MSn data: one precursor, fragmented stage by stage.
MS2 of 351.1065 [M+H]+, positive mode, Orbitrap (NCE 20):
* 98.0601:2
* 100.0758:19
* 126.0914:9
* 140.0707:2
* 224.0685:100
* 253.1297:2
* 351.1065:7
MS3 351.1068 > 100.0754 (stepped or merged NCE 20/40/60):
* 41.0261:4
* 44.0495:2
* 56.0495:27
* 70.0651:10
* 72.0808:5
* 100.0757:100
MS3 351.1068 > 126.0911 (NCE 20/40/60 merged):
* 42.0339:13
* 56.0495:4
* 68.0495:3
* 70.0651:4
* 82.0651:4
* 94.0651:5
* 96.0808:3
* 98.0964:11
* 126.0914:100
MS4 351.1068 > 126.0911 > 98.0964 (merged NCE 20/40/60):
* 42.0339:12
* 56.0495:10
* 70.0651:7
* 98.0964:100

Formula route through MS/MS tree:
C11H20N4O7P+ -(C6H10N3O6P)-> C5H10NO+
C11H20N4O7P+ -(C4H8N3O6P)-> C7H12NO+ -(CO)-> C6H12N+
FORMULA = C11H19N4O7P
SMILES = Cc1ncc([N+](=O)[O-])n1CC(CN1CCOCC1)OP(=O)(O)O
NAME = Dextrorotation nimorazole phosphate ester
